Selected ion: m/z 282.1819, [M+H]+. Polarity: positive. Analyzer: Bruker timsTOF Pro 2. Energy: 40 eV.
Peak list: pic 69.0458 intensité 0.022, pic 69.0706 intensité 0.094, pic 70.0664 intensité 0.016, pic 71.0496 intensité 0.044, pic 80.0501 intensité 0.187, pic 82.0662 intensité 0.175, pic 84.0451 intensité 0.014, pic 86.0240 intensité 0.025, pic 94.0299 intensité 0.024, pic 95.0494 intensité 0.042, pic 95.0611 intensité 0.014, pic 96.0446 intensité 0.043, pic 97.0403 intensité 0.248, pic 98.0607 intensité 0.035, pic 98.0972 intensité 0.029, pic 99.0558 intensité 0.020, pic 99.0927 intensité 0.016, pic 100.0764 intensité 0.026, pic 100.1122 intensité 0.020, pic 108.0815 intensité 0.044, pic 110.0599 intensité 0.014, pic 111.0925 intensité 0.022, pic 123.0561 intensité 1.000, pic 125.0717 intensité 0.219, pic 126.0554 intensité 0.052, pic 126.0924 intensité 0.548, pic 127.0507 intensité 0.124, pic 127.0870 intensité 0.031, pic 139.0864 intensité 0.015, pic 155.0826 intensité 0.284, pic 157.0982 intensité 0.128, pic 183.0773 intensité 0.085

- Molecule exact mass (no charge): 281.1739
- What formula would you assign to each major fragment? 155.0826 C7H11N2O2+; 126.0924 C7H12NO+; 125.0717 C6H9N2O+; 123.0561 C6H7N2O+; 97.0403 C4H5N2O+
- Give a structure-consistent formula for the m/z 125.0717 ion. C6H9N2O+
- Loss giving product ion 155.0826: C7H13NO
- Which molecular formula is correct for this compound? C14H23N3O3
- Functional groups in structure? lactam, urea, piperidine, morpholine
- Suggested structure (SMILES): N1(C(=O)N(C)C2CCCC2)CCC2OCC(=O)NC2C1
